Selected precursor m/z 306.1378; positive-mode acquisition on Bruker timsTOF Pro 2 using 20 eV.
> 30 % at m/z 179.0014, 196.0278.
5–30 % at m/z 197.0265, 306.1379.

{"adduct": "[M+H]+", "neutral_mass": "305.1295", "formula": "C16H20ClN3O", "fragments": "196.0278 C8H7ClN3O+; 179.0014 C8H4ClN2O+", "smiles": "CCCC1(CNC(=O)c2cc3cc(Cl)ccn3n2)CCC1", "name": "5-chloro-N-[(1-propylcyclobutyl)methyl]pyrazolo[1,5-a]pyridine-2-carboxamide"}
